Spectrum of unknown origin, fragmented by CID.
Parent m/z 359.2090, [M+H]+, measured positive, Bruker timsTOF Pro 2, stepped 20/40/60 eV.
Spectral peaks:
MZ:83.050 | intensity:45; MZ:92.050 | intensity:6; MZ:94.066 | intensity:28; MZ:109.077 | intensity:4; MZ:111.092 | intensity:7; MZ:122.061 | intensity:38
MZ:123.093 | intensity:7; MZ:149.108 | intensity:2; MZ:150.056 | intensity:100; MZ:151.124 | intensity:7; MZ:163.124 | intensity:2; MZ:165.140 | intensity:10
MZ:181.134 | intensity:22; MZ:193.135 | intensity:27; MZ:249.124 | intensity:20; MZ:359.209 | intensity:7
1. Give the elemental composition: C19H26N4O3
2. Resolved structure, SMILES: Cc1ccn(CC(=O)NCC2CCOC2c2c(C)nn(C)c2C)c(=O)c1
